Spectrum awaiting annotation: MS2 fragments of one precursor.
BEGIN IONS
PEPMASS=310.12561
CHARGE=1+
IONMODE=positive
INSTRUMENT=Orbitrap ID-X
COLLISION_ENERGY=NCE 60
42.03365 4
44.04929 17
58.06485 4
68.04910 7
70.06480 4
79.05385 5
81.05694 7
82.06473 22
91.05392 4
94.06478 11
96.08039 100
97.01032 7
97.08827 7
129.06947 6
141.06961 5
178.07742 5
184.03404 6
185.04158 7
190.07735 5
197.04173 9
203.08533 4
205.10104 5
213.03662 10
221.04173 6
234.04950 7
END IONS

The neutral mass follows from [M+H]+ as 310.12561 - 1.0073 = 309.1183 Da.
Filtering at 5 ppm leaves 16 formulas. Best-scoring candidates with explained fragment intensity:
C9H17F2N7OS 0.0 ppm, 98%
C11H15N7O4 -0.7 ppm, 91%
C19H19NOS -1.3 ppm, 100%
C12H16FN7S +3.7 ppm, 96%
Fragment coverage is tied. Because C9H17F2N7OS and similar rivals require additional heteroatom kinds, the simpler C19H19NOS is chosen (-1.3 ppm; RDBE 11).
Identify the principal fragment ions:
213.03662 C13H9OS+, loss of C6H11N
197.04173 C13H9S+, loss of C6H11NO
97.08827 C6H11N+, loss of C13H9OS
96.08039 C6H10N+, loss of C13H10OS
94.06478 C6H8N+, loss of C13H12OS
82.06473 C5H8N+, loss of C14H12OS
44.04929 C2H6N+, loss of C17H14OS
Fragments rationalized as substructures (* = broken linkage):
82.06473 *CCN(C)CC*
The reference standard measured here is ketotifen, C19H19NOS, CN1CCC(=C2c3ccccc3CC(=O)c3sccc32)CC1.
Identify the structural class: Cycloheptathiophenes
